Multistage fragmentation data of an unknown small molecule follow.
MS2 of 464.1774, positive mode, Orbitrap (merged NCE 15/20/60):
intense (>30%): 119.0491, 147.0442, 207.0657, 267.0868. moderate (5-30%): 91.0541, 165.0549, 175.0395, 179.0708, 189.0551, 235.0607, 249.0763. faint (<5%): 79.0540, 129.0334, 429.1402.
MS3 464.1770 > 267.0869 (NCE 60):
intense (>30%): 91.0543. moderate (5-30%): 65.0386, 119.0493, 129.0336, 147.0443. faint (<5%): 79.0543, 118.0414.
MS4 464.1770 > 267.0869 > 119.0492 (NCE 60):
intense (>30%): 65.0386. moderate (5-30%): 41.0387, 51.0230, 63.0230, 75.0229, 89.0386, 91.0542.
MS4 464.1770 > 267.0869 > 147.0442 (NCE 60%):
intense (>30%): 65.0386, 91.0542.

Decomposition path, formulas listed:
C19H30NO12+ -(C6H15NO6)-> C13H15O6+ -(C5H8O5)-> C8H7O+
C19H30NO12+ -(C6H15NO6)-> C13H15O6+ -(C4H8O4)-> C9H7O2+
Ion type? [M+NH4]+. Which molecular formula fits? C19H26O12. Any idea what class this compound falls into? Terpene glycosides. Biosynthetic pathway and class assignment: Terpenoids > Monoterpenoids > Iridoids monoterpenoids. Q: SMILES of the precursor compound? COC(=O)C1=COC(OC2OC(CO)C(O)C(O)C2O)C2C(COC(C)=O)=CC(O)C12. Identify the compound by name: Daphylloside.
